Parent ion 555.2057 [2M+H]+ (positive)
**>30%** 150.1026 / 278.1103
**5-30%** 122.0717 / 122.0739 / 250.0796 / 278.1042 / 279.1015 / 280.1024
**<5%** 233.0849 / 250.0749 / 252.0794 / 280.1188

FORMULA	C12H15N5OS
GROUPS	amide; thiazole
NAME	N-[(5-cyclobutyl-4-methyl-4H-1,2,4-triazol-3-yl)methyl]-1,3-thiazole-4-carboxamide
SMILES	Cn1c(CNC(=O)c2cscn2)nnc1C1CCC1
INSTRUMENT	Bruker timsTOF Pro 2
COLLISION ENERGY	20/40/60 eV combined
